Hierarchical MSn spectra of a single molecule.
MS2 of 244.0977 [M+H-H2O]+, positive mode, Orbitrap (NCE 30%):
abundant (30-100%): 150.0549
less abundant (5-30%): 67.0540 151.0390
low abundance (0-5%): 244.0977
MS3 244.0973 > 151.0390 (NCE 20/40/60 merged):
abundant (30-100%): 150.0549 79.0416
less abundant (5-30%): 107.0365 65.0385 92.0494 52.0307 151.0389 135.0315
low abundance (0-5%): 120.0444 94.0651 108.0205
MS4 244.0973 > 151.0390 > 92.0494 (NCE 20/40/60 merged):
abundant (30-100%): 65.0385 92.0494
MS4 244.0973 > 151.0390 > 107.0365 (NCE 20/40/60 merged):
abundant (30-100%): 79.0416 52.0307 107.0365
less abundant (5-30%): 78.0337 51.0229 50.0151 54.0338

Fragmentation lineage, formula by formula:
C14H14NO3+ -(C6H7N)-> C8H7O3+
1. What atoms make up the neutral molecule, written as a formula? C14H15NO4
2. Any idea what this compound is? 4-(cyclopent-3-ene-1-amido)-2-methoxybenzoic acid
3. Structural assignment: COc1cc(NC(=O)C2CC=CC2)ccc1C(=O)O
